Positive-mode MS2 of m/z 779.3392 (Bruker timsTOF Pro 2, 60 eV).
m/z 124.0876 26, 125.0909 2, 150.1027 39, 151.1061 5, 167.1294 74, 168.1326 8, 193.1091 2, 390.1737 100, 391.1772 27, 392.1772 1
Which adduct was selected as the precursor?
[2M+H]+
Which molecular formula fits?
C19H21F2N5O2
Determine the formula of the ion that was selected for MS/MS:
C38H43F4N10O4+
Proposed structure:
CC(NC(=O)C1CCN(c2ccc(F)c(F)c2)C1=O)c1nnc2n1CCCC2
